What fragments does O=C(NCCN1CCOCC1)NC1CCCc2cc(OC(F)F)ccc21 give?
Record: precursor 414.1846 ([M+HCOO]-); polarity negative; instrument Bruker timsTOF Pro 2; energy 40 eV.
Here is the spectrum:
+++ [30-100%]: 212.0889, 157.0470, 172.1091 | ++ [5-30%]: 154.0920, 160.0759, 158.0743, 368.1768
